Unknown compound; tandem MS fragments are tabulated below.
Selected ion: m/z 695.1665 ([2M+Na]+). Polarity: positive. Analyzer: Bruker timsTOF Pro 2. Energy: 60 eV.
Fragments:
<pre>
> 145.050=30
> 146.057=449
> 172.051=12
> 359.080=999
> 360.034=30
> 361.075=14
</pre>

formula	C14H16N4O4S
groups	sulfonamide; benzene ring
smiles	O=S(=O)(c1ccc2c(c1)OCCCO2)N1CCCn2ncnc21
